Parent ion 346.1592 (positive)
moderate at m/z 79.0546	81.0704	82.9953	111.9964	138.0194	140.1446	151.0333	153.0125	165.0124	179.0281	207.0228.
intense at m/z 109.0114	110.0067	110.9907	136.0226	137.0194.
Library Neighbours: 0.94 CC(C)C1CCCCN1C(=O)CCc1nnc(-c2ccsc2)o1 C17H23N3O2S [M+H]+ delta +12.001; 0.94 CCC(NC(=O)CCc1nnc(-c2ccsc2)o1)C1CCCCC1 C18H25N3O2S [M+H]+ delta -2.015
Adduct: [M+H]+
Candidate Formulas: C18H23N3O2S (+2.4 ppm), C17H28ClNO2S (-2.9 ppm), C15H24F5NS (-8.8 ppm); 58 CHNOPSFCl formulas within 10 ppm
Formula: C18H23N3O2S
Smiles: O=C(CCc1nnc(-c2ccsc2)o1)N1CCCC2CCCCC21
Instrument: Bruker timsTOF Pro 2
Collision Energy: 60 eV
Ccs: 187.5
